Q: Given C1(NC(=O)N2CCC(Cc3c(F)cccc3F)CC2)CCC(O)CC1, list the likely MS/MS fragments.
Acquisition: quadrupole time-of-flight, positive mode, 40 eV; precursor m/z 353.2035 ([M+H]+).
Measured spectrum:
212.125:100[C12H16F2N+] 127.036:49[C7H5F2+] 153.052:16[C9H7F2+] 238.105:8[C13H14F2NO+] 141.052:5[C8H7F2+] 255.131:5[C13H17F2N2O+] 81.071:4[C6H9+] 167.067:3[C10H9F2+] 210.110:2[C12H14F2N+]
CCS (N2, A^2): 190.4
